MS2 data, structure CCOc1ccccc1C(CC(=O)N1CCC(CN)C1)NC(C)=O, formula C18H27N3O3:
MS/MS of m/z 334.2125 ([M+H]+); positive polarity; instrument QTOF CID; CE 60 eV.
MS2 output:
# 30-100%
91.0552 [C7H7+],103.0553 [C8H7+],122.0611 [C7H8NO+],147.0450 [C9H7O2+],150.0923 [C9H12NO+]
# 5-30%
77.0400 [C6H5+],84.0821 [C5H10N+],95.0503 [C6H7O+],101.1087 [C5H13N2+],105.0711 [C8H9+],107.0507 [C7H7O+],121.0524,127.0881 [C6H11N2O+],133.0659 [C9H9O+],135.0810 [C9H11O+]
# 0-5%
82.0661 [C5H8N+],98.0606 [C5H8NO+],107.0876 [C8H11+]
Collision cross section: 181.8
